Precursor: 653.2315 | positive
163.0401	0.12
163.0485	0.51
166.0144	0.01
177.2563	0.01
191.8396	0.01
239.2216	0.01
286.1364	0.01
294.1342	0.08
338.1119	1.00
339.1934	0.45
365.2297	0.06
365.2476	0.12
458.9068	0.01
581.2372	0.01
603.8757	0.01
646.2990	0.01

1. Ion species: [2M+Na]+
2. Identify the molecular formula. C16H17N3O4
3. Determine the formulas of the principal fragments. 338.1119 C16H17N3NaO4+, 163.0401 C9H7O3+
4. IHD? 10
5. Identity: 4-(1-ethyl-1H-pyrazole-3-carbonyl)-2,3,4,5-tetrahydro-1,4-benzoxazepine-5-carboxylic acid
6. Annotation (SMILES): CCn1ccc(C(=O)N2CCOc3ccccc3C2C(=O)O)n1
7. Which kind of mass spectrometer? Bruker timsTOF Pro 2
8. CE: 20/40/60 eV combined
9. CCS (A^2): 252.3
